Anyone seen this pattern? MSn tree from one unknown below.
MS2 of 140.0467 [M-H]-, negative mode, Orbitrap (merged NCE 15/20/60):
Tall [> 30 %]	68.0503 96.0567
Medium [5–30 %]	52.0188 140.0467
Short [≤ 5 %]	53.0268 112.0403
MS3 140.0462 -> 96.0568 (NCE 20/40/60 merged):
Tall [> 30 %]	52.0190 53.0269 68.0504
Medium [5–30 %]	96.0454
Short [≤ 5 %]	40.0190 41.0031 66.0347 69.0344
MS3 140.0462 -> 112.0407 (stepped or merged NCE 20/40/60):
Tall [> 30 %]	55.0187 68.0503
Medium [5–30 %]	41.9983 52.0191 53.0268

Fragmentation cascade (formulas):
C5H6N3O2- -(CO2)-> C4H6N3-
C5H6N3O2- -(N2)-> C5H6NO2-
MolecularFormula: C5H7N3O2
Structure, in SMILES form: O=C(O)c1c(C)nnn1C
So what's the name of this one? 1,4-dimethyl-1-1,2,3-triazole-5-carboxylic acid
